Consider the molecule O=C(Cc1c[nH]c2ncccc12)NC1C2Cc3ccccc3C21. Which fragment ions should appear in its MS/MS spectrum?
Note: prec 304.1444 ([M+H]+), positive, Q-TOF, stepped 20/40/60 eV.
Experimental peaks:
104.0504 = 0.060 | 128.0629 = 0.050 | 129.0708 = 0.088 | 131.0612 = 0.722 | 133.0757 = 0.034 | 159.0565 = 0.061 | 176.0829 = 0.036 | 304.1453 = 1.000
Ion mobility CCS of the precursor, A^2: 185.1
